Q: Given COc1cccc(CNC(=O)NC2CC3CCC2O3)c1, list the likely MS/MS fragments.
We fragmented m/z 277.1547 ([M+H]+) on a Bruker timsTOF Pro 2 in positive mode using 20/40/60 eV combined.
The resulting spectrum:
No.	mz	Height
1	121.066	1.00
2	277.155	0.70
3	114.092	0.32
4	91.055	0.29
5	77.039	0.13
6	97.065	0.09
7	79.055	0.09
8	106.043	0.04
